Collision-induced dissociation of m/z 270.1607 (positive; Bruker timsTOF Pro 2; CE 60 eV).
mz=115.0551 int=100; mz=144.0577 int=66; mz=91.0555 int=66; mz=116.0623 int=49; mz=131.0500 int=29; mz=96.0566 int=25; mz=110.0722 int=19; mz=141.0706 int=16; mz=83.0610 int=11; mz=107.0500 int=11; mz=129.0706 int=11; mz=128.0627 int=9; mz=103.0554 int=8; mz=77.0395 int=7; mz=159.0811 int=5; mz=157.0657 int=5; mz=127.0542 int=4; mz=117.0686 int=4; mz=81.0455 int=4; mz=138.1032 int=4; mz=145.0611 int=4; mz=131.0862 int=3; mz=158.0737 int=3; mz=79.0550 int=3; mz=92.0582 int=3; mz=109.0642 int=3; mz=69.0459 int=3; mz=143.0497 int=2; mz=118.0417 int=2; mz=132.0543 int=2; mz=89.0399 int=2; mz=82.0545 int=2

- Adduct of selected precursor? [M+H]+
- Formula: C16H19N3O
- Please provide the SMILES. CCn1cc(NC(C)C2=Cc3ccccc3OC2)cn1
- What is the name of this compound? N-[1-(2H-chromen-3-yl)ethyl]-1-ethyl-1H-pyrazol-4-amine
